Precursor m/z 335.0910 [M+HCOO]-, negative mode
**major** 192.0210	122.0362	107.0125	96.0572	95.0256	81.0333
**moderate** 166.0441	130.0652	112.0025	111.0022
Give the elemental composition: C14H15ClN4O. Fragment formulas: 166.0441 C9H9ClN-, 130.0652 C9H8N-, 122.0362 C5H4N3O-, 96.0572 C4H6N3-, 95.0256 C4H3N2O-. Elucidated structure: Cn1cc(NC(=O)NC2(c3cccc(Cl)c3)CC2)cn1. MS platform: Bruker timsTOF Pro 2. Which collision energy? 40 eV. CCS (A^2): 183.3.
